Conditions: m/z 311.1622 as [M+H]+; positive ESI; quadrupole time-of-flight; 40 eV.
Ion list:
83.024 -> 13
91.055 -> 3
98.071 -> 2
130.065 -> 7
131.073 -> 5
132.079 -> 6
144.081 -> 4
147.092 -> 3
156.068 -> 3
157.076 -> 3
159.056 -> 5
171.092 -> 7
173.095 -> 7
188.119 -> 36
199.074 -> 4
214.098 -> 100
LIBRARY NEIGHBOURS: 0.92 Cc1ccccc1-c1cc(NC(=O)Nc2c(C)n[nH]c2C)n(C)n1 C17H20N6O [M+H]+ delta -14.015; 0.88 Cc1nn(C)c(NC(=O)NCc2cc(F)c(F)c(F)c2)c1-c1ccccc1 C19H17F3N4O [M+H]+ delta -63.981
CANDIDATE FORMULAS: C16H18N6O (+2.3 ppm), C8H19F5N6O (+2.8 ppm), C12H23FN2O6 (+2.9 ppm), C11H18F4N6 (+6.5 ppm), C11H24FN4O3P (-6.7 ppm); 33 CHNOPSFCl formulas within 10 ppm
FORMULA: C16H18N6O
SMILES: Cc1ccccc1-c1cc(NC(=O)Nc2cnn(C)c2)n(C)n1
